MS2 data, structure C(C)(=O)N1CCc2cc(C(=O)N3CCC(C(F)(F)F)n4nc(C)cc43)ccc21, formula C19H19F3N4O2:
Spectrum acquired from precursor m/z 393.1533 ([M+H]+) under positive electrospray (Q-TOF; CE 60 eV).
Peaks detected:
146.061 100 C9H8NO+
118.065 31 C8H8N+
117.057 5
188.071 4 C11H10NO2+
91.055 4
Ion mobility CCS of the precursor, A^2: 193.1
